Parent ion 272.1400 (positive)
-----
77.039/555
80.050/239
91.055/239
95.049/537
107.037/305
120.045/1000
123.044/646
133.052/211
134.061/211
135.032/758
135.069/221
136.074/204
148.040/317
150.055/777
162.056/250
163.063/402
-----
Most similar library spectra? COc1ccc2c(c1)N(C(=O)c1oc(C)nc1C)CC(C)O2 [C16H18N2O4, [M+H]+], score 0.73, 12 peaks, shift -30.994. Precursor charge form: [M+H]+. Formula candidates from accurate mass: C9H23Cl2N5 (-1.2 ppm), C12H18FN3O3 (-1.8 ppm), C15H17N3O2 (+2.4 ppm), C7H21N5O4S (+4.8 ppm); 18 CHNOPSFCl formulas within 10 ppm. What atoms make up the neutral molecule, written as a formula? C15H17N3O2. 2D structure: COc1ccc2c(c1)N(Cc1cncnc1)CC(C)O2. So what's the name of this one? 6-methoxy-2-methyl-4-[(pyrimidin-5-yl)methyl]-3,4-dihydro-2H-1,4-benzoxazine. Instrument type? Bruker timsTOF Pro 2. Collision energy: 60 eV. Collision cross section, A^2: 160.8.
